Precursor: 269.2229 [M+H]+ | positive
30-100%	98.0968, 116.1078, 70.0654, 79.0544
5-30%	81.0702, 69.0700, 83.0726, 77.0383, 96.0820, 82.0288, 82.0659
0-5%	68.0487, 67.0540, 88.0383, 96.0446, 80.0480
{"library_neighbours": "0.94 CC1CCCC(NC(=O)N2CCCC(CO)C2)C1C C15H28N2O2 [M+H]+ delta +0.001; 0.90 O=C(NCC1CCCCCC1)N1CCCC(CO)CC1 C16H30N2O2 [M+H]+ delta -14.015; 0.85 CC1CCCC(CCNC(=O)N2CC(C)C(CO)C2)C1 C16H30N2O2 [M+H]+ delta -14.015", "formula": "C15H28N2O2", "fragments": "116.1078 C6H14NO+; 98.0968 C6H12N+; 81.0702 C6H9+; 79.0544 C6H7+; 70.0654 C4H8N+", "groups": "alcohol, urea, piperidine, long alkyl chain", "smiles": "C1(CO)CCCN(C(=O)NC2CCCCCCC2)C1", "instrument": "Bruker timsTOF Pro 2", "collision_energy": "60 eV", "ccs": "169.0"}
